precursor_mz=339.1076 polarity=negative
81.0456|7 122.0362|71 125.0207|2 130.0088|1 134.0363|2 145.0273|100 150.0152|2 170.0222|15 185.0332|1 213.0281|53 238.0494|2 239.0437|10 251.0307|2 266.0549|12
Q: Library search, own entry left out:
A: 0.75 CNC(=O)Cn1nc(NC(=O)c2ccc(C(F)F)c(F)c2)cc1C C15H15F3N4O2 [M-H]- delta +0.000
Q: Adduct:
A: [M-H]-
Q: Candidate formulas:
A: C15H15F3N4O2 (+0.5 ppm), C11H20F4O7 (+1.1 ppm), C13H12N10O2 (+1.2 ppm), C13H26ClN2O2PS (+2.2 ppm), C14H19F3O6 (+4.4 ppm); 75 CHNOPSFCl formulas within 10 ppm
Q: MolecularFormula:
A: C15H15F3N4O2
Q: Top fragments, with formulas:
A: 170.0222 C8H3F3N-; 145.0273 C7H4F3-; 122.0362 C5H4N3O-
Q: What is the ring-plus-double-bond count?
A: 9
Q: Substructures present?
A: amide, benzene ring, pyrazole, trifluoromethyl
Q: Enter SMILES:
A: CNC(=O)Cn1nc(NC(=O)c2ccc(C(F)(F)F)cc2)cc1C
Q: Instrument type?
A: Bruker timsTOF Pro 2
Q: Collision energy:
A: 60 eV
Q: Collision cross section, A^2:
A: 180.0
